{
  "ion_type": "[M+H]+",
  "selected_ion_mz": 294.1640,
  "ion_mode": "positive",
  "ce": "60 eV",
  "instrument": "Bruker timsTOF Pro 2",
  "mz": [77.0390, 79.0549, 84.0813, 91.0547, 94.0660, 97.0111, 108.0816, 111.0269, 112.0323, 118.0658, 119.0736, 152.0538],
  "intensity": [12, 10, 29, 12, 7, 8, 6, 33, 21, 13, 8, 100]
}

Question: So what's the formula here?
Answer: C15H23N3OS
Question: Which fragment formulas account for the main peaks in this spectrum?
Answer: 152.0538 C8H10NS+, 94.0660 C6H8N+, 84.0813 C5H10N+
Question: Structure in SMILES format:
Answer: CN(CC(=O)N1CCCC1)Cc1nc2c(s1)CCCC2
